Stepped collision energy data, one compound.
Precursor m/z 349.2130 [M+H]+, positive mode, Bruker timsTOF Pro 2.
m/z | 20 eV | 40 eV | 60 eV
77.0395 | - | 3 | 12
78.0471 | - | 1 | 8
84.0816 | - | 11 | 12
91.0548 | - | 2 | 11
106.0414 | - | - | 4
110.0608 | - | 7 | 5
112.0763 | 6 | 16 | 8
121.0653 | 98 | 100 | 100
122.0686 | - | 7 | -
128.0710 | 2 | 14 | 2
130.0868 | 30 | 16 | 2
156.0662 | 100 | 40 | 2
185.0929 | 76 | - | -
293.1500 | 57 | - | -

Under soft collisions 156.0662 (C7H10NO3+) leads; under hard collisions 121.0653 (C8H9O+) leads.
formula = C19H28N2O4
smiles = COc1ccc(CNC(=O)N2CCC(C(=O)OC(C)(C)C)CC2)cc1
name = tert-butyl 1-{[(4-methoxyphenyl)methyl]carbamoyl}piperidine-4-carboxylate
